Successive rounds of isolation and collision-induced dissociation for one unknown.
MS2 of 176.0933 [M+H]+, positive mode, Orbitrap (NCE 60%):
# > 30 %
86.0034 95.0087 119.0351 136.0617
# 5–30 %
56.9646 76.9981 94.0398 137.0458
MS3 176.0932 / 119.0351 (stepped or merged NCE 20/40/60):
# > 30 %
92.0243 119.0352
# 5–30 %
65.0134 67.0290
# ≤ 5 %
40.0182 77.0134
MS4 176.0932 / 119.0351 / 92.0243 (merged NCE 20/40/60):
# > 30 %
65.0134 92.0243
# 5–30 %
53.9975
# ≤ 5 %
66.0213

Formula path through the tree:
C8H10N5+, minus C3H7N gives C5H3N4+, minus CHN gives C4H2N3+
formula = C8H9N5
smiles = CC=Cn1cnc2c(N)ncnc21
name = (Z)-9-Propenyladenine
